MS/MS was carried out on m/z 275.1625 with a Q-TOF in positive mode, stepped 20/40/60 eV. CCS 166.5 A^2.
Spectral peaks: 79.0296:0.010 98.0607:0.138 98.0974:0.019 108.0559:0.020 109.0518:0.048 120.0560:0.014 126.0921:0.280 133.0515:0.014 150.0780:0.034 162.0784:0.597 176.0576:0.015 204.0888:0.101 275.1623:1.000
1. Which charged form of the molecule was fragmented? [M+H]+
2. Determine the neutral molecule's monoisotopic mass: 274.1542
3. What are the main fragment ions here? 162.0784 C7H8N5+, 126.0921 C7H12NO+, 98.0607 C5H8NO+
4. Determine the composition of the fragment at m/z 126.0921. C7H12NO+
5. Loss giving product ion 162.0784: C6H11NO
6. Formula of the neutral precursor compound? C13H18N6O
7. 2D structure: Cc1cc(NCCC(=O)N2CCCC2)n2ncnc2n1
